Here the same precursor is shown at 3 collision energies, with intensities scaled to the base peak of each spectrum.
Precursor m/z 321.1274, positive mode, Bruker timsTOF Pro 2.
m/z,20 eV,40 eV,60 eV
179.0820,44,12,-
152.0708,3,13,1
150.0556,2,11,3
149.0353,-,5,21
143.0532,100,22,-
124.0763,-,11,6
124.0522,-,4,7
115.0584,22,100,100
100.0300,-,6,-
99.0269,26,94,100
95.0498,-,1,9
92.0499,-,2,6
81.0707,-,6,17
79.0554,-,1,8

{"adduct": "[M+H]+", "formula": "C16H20N2O3S", "smiles": "COc1ccc(-c2noc(CC3CCSCC3)n2)c(OC)c1", "name": "3-(2,4-dimethoxyphenyl)-5-[(thian-4-yl)methyl]-1,2,4-oxadiazole"}
